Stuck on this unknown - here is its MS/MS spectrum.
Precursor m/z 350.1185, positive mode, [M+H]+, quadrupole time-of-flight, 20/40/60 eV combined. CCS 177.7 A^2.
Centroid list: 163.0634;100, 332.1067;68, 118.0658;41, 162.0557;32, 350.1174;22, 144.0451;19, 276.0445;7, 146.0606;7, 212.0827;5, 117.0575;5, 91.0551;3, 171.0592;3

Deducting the [M+H]+ adduct from the precursor gives 350.1185 - 1.0073 = 349.1112 Da.
formula_candidates=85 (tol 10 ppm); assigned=C16H19N3O4S; error=+4.6 ppm; rdbe=9
Product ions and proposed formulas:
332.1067 C16H18N3O3S+, loss of water (H2O)
276.0445 C12H10N3O3S+, loss of C4H10O
163.0634 C9H9NO2+, loss of C7H11N2O2S
162.0557 C9H8NO2+, loss of C7H12N2O2S
146.0606 C9H8NO+, loss of C7H12N2O3S
144.0451 C9H6NO+, loss of C7H14N2O3S
118.0658 C8H8N+, loss of C8H12N2O4S
117.0575 C8H7N+, loss of C8H13N2O4S
91.0551 C7H7+, loss of C9H13N3O4S; benzyl/tropylium
Fragments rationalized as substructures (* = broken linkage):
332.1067 *C(=O)c1ccc2c(c1)N(S(=O)(=O)c1cn(CC(C)C)cn1)CC2
276.0445 *C(=O)c1ccc2c(c1)N(S(=O)(=O)c1cn(*)cn1)CC2
163.0634 *N1CCc2ccc(C(=O)O)cc21
162.0557 *N1CCc2ccc(C(=O)O)cc21
Conclusion: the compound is CC(C)Cn1cnc(S(=O)(=O)N2CCc3ccc(C(=O)O)cc32)c1, formula C16H19N3O4S.
